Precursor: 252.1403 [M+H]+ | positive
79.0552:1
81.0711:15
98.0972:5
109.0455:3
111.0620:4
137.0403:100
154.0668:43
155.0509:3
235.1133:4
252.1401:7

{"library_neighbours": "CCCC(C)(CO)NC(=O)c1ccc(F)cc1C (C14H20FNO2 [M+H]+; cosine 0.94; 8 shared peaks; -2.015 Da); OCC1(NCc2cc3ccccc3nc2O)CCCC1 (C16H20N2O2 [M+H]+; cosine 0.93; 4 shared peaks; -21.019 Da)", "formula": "C14H18FNO2", "precursor_ion": "C14H19FNO2+", "neutral_losses": "H3N (ammonia) to 235.1133", "smiles": "Cc1cc(F)ccc1C(=O)NC1(CO)CCCC1", "instrument": "Bruker timsTOF Pro 2", "collision_energy": "20 eV"}
